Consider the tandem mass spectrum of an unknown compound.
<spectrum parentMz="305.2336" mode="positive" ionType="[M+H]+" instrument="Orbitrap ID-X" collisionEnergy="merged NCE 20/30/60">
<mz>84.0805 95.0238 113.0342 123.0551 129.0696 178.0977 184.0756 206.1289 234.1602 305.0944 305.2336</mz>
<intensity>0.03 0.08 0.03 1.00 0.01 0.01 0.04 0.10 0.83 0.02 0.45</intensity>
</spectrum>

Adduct [M+H]+ -> M = 305.2336 - 1.0073 = 304.2263 Da
Within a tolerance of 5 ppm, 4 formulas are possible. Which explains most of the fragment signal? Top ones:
C17H28N4O 0.0 ppm, 97%
C17H36S2 +1.6 ppm, 0%
C14H29FN4O2 -3.7 ppm, 1%
The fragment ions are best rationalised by C17H28N4O (delta 0.0 ppm, RDBE 6).
Key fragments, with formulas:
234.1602 C13H20N3O+, loss of pyrrolidine (C4H9N)
206.1289 C11H16N3O+, loss of C6H13N
123.0551 C6H7N2O+, loss of C11H22N2
95.0238 C4H3N2O+, loss of C13H26N2
So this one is 1-(1-ETHYL-1H-PYRAZOLE-5-CARBONYL)-2-[2-(PYRROLIDIN-1-YL)ETHYL]PIPERIDINE, C17H28N4O, with SMILES CCn1nccc1C(=O)N1CCCCC1CCN1CCCC1.
